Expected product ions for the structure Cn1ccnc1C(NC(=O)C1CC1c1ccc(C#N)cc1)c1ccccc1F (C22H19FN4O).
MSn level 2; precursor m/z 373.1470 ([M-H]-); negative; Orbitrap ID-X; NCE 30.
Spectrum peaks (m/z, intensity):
peaks = [(353.142, 0.05), (338.119, 0.07), (335.132, 0.05), (271.089, 0.15), (243.093, 0.09), (224.084, 0.45), (212.083, 0.30), (211.076, 0.46), (197.060, 0.09), (196.089, 0.08), (196.052, 0.06), (167.062, 0.67), (142.066, 0.25), (128.051, 0.06), (116.051, 1.00), (106.041, 0.07), (102.035, 0.10), (41.998, 0.35)]
